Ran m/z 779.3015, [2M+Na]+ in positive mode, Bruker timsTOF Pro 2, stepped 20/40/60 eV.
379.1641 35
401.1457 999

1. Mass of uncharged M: 378.1555
2. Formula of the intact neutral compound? C20H21F3N2O2
3. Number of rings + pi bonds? 10
